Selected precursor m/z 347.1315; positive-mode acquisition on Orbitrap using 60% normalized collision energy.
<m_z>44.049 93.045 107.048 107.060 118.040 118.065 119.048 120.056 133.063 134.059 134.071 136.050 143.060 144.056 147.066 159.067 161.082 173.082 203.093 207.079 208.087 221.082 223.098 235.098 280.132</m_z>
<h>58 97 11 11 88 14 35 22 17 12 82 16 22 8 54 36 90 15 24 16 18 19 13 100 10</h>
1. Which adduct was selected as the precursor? [M+H]+
2. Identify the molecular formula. C17H16F2N4O2
3. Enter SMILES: N1(c2ncnc3[nH]ccc23)CCOC(c2cccc(OC(F)F)c2)C1
